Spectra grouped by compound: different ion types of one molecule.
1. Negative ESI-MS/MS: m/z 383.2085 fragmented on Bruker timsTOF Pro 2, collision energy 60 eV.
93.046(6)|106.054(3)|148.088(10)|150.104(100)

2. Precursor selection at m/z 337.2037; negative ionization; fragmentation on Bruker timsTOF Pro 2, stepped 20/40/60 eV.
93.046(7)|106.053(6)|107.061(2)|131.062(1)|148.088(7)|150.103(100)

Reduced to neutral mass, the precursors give 338.2103 from 383.2085 as [M+HCOO]-, 338.2110 from 337.2037 as [M-H]-.
1. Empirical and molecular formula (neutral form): C20H26N4O
2. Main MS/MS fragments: from the [M+HCOO]- precursor, 150.104 C8H12N3-, 148.088 C8H10N3-, 106.054 C6H6N2-, 93.046 C5H5N2-
3. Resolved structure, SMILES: O=C(NC(c1ccccc1)C1CCC1)N1CCC(c2c[nH]cn2)CC1
